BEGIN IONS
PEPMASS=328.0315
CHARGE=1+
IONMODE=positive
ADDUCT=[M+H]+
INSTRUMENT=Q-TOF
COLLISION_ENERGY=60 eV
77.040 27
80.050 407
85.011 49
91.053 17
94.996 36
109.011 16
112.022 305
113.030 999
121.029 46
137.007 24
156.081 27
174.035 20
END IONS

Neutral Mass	327.0235
Precursor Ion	C13H14NO5S2+
Fragments	121.029 C7H5O2+, 113.030 C5H7NS+, 112.022 C5H6NS+, 94.996 C5H3S+, 85.011 C4H5S+
Diagnostic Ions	77.040 = phenyl
Formula	C13H13NO5S2
Smiles	c1(C(=O)O)cc(C)cc(S(=O)(=O)Nc2cscc2C)c1O
Name	2-hydroxy-5-methyl-3-[(4-methylthiophen-3-yl)sulfamoyl]benzoic acid
